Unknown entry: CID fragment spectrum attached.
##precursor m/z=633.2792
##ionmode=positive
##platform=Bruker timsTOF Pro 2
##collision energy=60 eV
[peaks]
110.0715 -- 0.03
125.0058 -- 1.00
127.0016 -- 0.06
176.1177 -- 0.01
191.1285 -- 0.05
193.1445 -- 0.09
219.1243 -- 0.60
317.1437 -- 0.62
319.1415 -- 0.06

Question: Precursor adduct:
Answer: [2M+H]+
Question: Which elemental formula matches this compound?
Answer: C16H20N4OS
Question: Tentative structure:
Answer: C1CCn2c1nnc2C1CCN(C(=O)c2sccc2C)CC1
